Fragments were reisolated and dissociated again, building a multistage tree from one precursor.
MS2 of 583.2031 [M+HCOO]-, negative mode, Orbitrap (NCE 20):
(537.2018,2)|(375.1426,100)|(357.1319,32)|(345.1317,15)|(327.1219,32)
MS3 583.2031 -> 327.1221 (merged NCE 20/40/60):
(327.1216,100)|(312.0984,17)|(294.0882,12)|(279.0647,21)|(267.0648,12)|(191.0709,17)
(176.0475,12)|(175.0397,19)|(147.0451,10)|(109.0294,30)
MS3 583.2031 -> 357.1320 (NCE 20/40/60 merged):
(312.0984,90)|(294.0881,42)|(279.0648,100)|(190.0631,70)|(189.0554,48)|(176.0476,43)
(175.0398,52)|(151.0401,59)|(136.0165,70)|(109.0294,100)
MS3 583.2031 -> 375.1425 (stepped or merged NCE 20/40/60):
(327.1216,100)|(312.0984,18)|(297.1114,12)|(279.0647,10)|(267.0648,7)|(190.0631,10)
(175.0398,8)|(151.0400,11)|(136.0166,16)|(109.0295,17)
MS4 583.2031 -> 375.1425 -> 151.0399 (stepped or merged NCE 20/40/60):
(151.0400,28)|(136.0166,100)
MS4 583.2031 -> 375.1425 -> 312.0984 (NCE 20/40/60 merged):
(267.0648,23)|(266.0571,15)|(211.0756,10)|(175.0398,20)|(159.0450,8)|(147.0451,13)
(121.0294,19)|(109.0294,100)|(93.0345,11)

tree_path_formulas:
C27H35O14- -(C8H16O9)-> C19H19O5-
C27H35O14- -(C7H14O8)-> C20H21O6-
C27H35O14- -(C7H12O7)-> C20H23O7- -(C12H16O4)-> C8H7O3-
C27H35O14- -(C7H12O7)-> C20H23O7- -(C2H7O2)-> C18H16O5-
{"formula": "C26H34O12", "class": "Lignans, neolignans and related compounds > Lignan glycosides", "smiles": "COc1cc(C(O)C2COC(c3ccc(OC4OC(CO)C(O)C(O)C4O)c(OC)c3)C2CO)ccc1O", "name": "challenge-125", "reported_from": "Saussurea laniceps"}
